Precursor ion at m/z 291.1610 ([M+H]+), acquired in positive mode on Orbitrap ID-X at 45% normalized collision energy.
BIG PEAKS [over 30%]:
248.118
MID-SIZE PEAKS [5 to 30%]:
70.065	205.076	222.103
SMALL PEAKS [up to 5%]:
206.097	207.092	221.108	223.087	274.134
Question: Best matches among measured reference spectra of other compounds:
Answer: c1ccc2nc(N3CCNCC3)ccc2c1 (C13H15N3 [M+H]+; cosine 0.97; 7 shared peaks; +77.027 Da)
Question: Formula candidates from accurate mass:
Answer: C18H18N4 (+2.0 ppm), C7H21ClF2N8 (-2.9 ppm), C8H16F2N10 (+3.4 ppm); 9 CHNOPSFCl formulas within 5 ppm
Question: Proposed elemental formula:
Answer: C18H18N4
Question: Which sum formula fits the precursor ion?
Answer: C18H19N4+
Question: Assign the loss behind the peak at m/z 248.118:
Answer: C2H5N
Question: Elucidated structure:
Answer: c1ccc(-c2nc(N3CCNCC3)nc3ccccc23)cc1
